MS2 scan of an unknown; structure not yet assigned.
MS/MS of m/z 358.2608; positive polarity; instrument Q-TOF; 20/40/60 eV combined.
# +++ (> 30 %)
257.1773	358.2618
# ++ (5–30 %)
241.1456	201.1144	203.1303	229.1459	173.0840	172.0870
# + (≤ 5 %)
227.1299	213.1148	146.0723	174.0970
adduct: [M+H]+
neutral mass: 357.2529
fragments: 257.1773 C15H21N4+, 241.1456 C14H17N4+, 229.1459 C13H17N4+, 203.1303 C11H15N4+, 201.1144 C11H13N4+
formula: C20H31N5O
groups: secondary amine; aniline nitrogen; piperidine; pyrazole
smiles: CC(C)(C)c1cc2c(N3CCCC(NC4CCOCC4)C3)nccn2n1
name: 1-{2-tert-butylpyrazolo[1,5-a]pyrazin-4-yl}-N-(oxan-4-yl)piperidin-3-amine
